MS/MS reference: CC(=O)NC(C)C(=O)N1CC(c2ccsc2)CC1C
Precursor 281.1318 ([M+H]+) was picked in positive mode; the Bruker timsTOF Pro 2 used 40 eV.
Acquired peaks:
high (30-100%): 126.0378 / 151.0571 / 168.0848. mid (5-30%): 86.0602 / 97.0109 / 111.0251. low (0-5%): 93.0574 / 99.0276 / 105.0706 / 117.0703 / 123.0276 / 136.0338 / 149.0430 / 166.0709 / 194.1004.
